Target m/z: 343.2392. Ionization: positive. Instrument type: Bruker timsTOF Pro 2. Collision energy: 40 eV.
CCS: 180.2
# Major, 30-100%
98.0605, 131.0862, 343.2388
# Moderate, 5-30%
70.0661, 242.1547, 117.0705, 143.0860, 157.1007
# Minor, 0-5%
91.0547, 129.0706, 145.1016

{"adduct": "[M+H]+", "formula": "C21H30N2O2", "smiles": "CC1(CNC(=O)N2CCCC2CC2CCCc3ccccc32)COC1"}
